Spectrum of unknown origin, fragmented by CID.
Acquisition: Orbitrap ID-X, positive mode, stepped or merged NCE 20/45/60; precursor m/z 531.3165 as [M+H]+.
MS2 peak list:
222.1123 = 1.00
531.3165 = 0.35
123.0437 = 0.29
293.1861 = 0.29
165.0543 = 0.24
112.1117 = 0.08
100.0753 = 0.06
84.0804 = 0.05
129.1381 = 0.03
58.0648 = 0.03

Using [M+H]+, the arithmetic 531.3165 - 1.0073 gives 530.3092 Da for M.
My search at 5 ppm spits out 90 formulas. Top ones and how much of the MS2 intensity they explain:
C22H43N8O5P -0.3 ppm, 100%
C21H39FN10O5 +0.6 ppm, 100%
C23H43ClN8O4 -0.7 ppm, 100%
C28H45ClF2N2O3 +1.0 ppm, 100%
C28H42N4O6 -2.3 ppm, 100%
Fragment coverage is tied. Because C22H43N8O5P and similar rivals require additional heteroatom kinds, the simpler C28H42N4O6 is chosen (-2.3 ppm; RDBE 10).
Peak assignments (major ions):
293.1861 C16H25N2O3+, loss of C12H18N2O3
222.1123 C12H16NO3+, loss of C16H27N3O3
165.0543 C9H9O3+, loss of C19H34N4O3
123.0437 C7H7O2+, loss of C21H36N4O4
112.1117 C7H14N+, loss of C21H29N3O6
100.0753 C5H10NO+, loss of C23H33N3O5
84.0804 C5H10N+, loss of C23H33N3O6
Identified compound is Kukoamine B; C28H42N4O6; NCCCN(CCCCNCCCNC(=O)CCc1ccc(O)c(O)c1)C(=O)CCc1ccc(O)c(O)c1
Predicted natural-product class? Alkaloids; Ornithine alkaloids; Polyamines
